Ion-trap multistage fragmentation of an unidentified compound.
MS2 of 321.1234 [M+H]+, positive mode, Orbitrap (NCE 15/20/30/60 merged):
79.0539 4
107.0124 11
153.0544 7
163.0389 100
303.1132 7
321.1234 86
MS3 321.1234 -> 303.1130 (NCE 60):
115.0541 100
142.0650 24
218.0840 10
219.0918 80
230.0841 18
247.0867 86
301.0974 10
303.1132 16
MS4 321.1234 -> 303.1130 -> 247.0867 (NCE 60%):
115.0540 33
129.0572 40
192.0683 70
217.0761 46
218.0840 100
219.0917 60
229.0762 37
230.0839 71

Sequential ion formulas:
C19H17N2O3+ -(H2O)-> C19H15N2O2+ -(C3H4O)-> C16H11N2O+
- State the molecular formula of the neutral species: C19H16N2O3
- Best-matching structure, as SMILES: Cc1ccc2cccc(NC(=O)c3ccc4c(c3)OCCO4)c2n1
- Compound: N-(2-methylquinolin-8-yl)-2,3-dihydro-1,4-benzodioxine-6-carboxamide
